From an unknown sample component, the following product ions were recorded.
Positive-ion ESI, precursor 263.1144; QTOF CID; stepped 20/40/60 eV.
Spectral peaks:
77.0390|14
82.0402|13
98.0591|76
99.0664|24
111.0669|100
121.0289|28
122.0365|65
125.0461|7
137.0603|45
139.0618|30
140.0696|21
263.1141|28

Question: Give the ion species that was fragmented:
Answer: [M+H]+
Question: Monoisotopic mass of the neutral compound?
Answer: 262.1066
Question: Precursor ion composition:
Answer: C12H15N4O3+
Question: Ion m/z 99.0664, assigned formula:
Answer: C3H7N4+
Question: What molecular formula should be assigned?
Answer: C12H14N4O3
Question: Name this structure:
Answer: 2-(2-methoxyphenoxy)-N-(5-methyl-1H-1,2,4-triazol-3-yl)acetamide
Question: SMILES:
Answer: COc1ccccc1OCC(=O)Nc1n[nH]c(C)n1
